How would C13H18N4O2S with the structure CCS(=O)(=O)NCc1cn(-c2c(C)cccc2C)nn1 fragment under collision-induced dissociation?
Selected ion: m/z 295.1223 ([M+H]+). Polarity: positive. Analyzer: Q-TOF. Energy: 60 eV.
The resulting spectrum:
- MAJOR, 30-100%: 115.0546 142.0654 143.0728 156.0812
- MODERATE, 5-30%: 91.0547 [C7H7+] 117.0584 141.0575 157.0884
Ion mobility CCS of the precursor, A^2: 166.8
